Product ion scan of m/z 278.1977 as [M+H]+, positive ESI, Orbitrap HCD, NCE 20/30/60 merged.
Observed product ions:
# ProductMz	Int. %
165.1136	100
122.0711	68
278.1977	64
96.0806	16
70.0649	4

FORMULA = C14H23N5O
SMILES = C1CCCCN1C(=O)CN1CCC(c2ncn[nH]2)CC1
NAME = 1-(piperidin-1-yl)-2-[4-(4H-1,2,4-triazol-3-yl)piperidin-1-yl]ethan-1-one
